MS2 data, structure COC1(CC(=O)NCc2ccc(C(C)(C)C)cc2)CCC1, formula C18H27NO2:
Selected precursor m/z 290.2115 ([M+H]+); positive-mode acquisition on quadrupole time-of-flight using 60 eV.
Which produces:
30-100%	132.094 [C10H12+], 117.070 [C9H9+]
5-30%	147.117 [C11H15+], 131.086 [C10H11+], 119.086 [C9H11+], 115.054 [C9H7+], 105.070, 104.062, 91.054 [C7H7+]
0-5%	107.086, 103.054, 79.054 [C6H7+]
Collision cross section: 181.7
